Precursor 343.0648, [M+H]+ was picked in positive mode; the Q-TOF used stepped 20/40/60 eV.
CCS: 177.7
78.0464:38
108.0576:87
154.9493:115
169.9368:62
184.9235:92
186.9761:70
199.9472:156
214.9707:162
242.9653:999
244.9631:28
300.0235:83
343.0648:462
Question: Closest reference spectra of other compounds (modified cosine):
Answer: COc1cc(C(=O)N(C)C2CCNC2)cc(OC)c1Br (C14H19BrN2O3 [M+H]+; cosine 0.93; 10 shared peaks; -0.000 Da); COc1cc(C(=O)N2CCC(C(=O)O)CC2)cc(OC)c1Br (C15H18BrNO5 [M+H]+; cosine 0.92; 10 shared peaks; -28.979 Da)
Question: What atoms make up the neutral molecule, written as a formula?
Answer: C14H19BrN2O3
Question: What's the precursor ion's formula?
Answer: C14H20BrN2O3+
Question: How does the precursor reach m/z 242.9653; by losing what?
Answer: C5H12N2
Question: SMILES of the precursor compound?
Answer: COc1cc(C(=O)N2CCCNCC2)cc(OC)c1Br
